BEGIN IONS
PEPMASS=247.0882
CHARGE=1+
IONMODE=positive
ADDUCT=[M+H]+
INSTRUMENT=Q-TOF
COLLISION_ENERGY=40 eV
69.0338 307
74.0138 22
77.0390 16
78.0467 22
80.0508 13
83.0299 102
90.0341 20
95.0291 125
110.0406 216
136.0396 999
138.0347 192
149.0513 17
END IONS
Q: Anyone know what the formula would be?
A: C13H11FN2O2
Q: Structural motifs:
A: amide; benzene ring; aryl fluoride
Q: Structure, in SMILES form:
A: O=C(Nc1cccc(F)c1)c1cc(C2CC2)on1
Q: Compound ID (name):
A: 5-cyclopropyl-N-(3-fluorophenyl)-1,2-oxazole-3-carboxamide
